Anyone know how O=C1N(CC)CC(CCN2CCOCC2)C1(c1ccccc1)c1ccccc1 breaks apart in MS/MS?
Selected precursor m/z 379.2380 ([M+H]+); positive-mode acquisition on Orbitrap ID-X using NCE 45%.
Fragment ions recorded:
58.0651:5.0
82.0651:20.6
91.0542:39.6
96.0808:26.3
97.0886:100.0
100.0757:4.5
105.0699:4.5
117.0699:9.4
128.0622:2.4
129.0699:37.2
143.0856:45.5
157.0648:2.7
167.0857:49.2
195.0806:2.8
264.1747:14.3
292.1698:10.4
